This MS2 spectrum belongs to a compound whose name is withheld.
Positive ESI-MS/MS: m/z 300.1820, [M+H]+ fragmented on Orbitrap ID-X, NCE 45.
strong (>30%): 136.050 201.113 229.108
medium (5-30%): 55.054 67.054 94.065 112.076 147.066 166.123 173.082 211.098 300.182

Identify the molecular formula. C16H21N5O. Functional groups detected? amide, aniline nitrogen, piperidine, pyrimidine. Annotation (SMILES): O=C(NCC1CC1)C1CCCN(c2ncnc3[nH]ccc23)C1.
